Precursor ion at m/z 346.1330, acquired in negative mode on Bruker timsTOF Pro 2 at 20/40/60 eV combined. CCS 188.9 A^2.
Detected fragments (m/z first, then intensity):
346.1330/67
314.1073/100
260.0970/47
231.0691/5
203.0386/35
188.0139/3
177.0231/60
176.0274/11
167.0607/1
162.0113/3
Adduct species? [M-H]-
What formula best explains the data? C18H22ClN3O2
Give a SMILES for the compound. COCCC(=O)N1CCC(Nc2ccnc3cc(Cl)ccc23)CC1
